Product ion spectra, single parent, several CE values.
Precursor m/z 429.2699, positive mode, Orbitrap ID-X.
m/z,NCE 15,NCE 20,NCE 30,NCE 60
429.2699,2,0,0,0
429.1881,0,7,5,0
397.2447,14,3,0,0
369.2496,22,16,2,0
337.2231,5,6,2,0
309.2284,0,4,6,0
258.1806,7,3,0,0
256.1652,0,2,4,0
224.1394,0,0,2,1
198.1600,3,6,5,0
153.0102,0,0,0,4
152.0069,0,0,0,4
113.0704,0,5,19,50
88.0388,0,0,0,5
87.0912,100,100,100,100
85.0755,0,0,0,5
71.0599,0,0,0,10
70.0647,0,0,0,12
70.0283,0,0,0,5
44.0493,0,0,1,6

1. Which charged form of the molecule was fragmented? [M+H]+
2. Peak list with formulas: 397.2447 C19H33N4O5+, 369.2496 C18H33N4O4+, 113.0704 C5H9N2O+, 87.0912 C4H11N2+, 71.0599 C3H7N2+, 70.0647 C4H8N+
3. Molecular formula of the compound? C20H36N4O6
4. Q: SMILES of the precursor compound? CCC(C)C(NC(=O)N1CCN(C(=O)NC(C(=O)OC)C(C)CC)CC1)C(=O)OC
